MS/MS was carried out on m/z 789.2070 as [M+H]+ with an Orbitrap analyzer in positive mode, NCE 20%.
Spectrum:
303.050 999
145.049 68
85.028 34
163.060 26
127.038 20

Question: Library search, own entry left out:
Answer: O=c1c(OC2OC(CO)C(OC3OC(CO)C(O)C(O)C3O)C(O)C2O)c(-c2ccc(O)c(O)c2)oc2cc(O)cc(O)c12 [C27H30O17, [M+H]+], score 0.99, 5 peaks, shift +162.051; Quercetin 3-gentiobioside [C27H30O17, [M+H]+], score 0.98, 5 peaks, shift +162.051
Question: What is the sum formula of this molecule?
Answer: C33H40O22
Question: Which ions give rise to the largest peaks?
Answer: 303.050 C15H11O7+; 145.049 C6H9O4+; 85.028 C4H5O2+
Question: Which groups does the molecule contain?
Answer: phenol; alcohol; glycoside; benzene ring
Question: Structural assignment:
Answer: O=c1c(OC2OC(CO)C(O)C(O)C2OC2OC(CO)C(O)C(O)C2OC2OC(CO)C(O)C(O)C2O)c(-c2ccc(O)c(O)c2)oc2cc(O)cc(O)c12
